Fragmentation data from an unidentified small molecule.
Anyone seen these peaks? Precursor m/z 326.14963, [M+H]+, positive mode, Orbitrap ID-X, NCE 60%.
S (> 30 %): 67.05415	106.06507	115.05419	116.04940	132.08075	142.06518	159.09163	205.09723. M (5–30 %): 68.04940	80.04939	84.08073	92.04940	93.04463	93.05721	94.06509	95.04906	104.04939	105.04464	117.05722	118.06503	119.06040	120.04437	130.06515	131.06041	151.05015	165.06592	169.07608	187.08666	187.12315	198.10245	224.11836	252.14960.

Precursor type [M+H]+; M(neutral) = 326.14963 - 1.0073 = 325.1424 Da.
Q: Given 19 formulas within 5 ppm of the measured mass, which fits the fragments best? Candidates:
C18H19N3O3 -0.9 ppm, 100%
C12H20N7O2P +2.3 ppm, 100%
C11H16FN9O2 +3.9 ppm, 100%
Coverage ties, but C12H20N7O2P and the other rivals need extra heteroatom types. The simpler C18H19N3O3 is right (-0.9 ppm; RDBE 11).
Fragment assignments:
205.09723 C11H13N2O2+, loss of C7H7NO
169.07608 C11H9N2+, loss of C7H11NO3
159.09163 C10H11N2+, loss of C8H9NO3
142.06518 C10H8N+, loss of C8H12N2O3
132.08075 C9H10N+, loss of C9H10N2O3
116.04940 C8H6N+, loss of C10H14N2O3
106.06507 C7H8N+, loss of C11H12N2O3
92.04940 C6H6N+, loss of C12H14N2O3
67.05415 C5H7+, loss of C13H13N3O3
Putative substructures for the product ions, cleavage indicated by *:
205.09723 *C1CCCN(c2cccc(C(=O)O)n2)C1
159.09163 *c1cccc(N2CCCC(*)C2)n1
92.04940 *Nc1ccccc1
Answer: 6-[3-(phenylcarbamoyl)piperidin-1-yl]pyridine-2-carboxylic acid; C18H19N3O3; O=C(O)c1cccc(N2CCCC(C(=O)Nc3ccccc3)C2)n1
